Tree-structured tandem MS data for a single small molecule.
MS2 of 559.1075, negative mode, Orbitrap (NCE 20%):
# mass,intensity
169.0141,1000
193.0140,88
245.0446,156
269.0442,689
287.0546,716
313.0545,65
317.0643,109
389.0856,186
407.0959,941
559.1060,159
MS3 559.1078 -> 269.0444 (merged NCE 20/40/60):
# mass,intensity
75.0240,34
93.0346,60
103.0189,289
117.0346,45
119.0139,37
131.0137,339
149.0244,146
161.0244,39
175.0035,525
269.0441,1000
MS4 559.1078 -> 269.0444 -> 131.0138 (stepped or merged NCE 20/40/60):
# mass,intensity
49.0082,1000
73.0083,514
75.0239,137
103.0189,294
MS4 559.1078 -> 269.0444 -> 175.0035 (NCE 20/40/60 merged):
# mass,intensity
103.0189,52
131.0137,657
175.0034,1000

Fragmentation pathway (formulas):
C26H23O14- -(C11H14O9)-> C15H9O5- -(C7H6O3)-> C8H3O2-
C26H23O14- -(C11H14O9)-> C15H9O5- -(C6H6O)-> C9H3O4-
adduct: [M-H]-
formula: C26H24O14
smiles: O=C(OC1C(c2c(O)cc(O)c(C(=O)c3ccc(O)cc3)c2O)OC(CO)C(O)C1O)c1cc(O)c(O)c(O)c1
